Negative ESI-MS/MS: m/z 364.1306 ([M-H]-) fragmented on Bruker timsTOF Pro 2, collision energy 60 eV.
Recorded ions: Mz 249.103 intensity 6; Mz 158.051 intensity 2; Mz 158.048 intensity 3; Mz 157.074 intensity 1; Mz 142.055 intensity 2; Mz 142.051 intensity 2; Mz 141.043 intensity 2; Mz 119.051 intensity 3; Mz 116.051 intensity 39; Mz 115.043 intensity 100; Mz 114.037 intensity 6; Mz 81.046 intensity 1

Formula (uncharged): C20H19N3O4. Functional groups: carboxylic acid, amide, methoxy, benzene ring, pyrazole. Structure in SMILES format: COc1ccc(CNC(=O)c2ccc(-n3nccc3C)cc2)cc1C(=O)O.
